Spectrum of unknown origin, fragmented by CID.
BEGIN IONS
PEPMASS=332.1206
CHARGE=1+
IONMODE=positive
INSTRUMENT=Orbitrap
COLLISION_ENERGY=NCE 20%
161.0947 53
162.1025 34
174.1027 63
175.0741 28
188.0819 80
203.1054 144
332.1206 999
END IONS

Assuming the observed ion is [M+H]+, M is 332.1206 - 1.0073 = 331.1133 Da.
Formula: C17H15F2N3O2, +0.3 ppm, RDBE 11 (one of 32 candidates at 5 ppm).
Fragment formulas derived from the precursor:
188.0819 C10H10N3O+, loss of C7H6F2O
174.1027 C10H12N3+, loss of C7H4F2O2
162.1025 C9H12N3+, loss of C8H4F2O2
161.0947 C9H11N3+, loss of C8H5F2O2
These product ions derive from CCn1c(NC(=O)COc2ccc(F)cc2F)nc2ccccc21, molecular formula C17H15F2N3O2.
